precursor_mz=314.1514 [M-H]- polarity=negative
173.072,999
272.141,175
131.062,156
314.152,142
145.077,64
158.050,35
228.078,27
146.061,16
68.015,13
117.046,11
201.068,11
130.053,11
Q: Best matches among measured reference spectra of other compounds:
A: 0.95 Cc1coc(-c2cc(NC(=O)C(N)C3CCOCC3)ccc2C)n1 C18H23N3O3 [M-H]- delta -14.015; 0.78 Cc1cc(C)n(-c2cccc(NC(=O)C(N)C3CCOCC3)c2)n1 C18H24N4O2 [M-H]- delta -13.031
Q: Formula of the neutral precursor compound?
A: C17H21N3O3
Q: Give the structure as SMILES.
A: Cc1ccc(NC(=O)C(N)C2CCOCC2)cc1-c1ncco1
Q: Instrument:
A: Bruker timsTOF Pro 2
Q: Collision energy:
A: 40 eV
Q: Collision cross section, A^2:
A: 182.8
